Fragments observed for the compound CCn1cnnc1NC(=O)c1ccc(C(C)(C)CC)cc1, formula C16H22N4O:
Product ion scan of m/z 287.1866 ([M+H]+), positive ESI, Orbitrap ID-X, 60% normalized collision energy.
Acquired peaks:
```text
91.054	8
105.070	12
117.069	4
118.077	57
119.049	3
119.085	11
121.028	3
131.049	3
132.093	4
145.064	7
146.072	100
150.067	19
160.088	11
175.112	71
176.118	4
287.187	4
```
